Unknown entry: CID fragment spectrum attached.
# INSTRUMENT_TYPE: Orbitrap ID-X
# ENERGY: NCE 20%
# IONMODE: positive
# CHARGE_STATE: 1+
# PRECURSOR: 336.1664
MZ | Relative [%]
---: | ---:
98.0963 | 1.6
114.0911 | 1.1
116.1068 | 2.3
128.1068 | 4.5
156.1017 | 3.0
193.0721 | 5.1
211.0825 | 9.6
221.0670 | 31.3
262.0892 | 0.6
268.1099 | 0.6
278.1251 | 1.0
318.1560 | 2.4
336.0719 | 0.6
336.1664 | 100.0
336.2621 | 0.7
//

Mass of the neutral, [M+H]+ basis: 336.1664 - 1.0073 = 335.1591 Da
The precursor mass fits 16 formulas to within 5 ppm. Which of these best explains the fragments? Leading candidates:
C15H21N5O4 -0.7 ppm, 98%
C15H29NO3S2 +0.7 ppm, 98%
C10H22ClN9O2 +1.9 ppm, 90%
Candidate C15H21N5O4 preferred (-0.7 ppm, RDBE 8); candidates such as C15H29NO3S2 achieve the same coverage only with more heteroatom kinds.
Can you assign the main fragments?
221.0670 C9H9N4O3+, loss of C6H13NO
193.0721 C8H9N4O2+, loss of C7H13NO2
156.1017 C8H14NO2+, loss of C7H8N4O2
128.1068 C7H14NO+, loss of C8H8N4O3
Classification: Imidazopyrimidines
The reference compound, CC1CN(C(=O)Cn2cnc3c2c(=O)n(C)c(=O)n3C)CC(C)O1, has the formula C15H21N5O4.
